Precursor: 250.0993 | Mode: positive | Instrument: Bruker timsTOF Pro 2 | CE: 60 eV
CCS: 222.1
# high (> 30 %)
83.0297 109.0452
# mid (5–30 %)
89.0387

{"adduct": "[M+H]+", "formula": "C12H12FN3O2", "smiles": "Cc1nc(CNC(=O)c2cc(F)ccc2C)no1"}
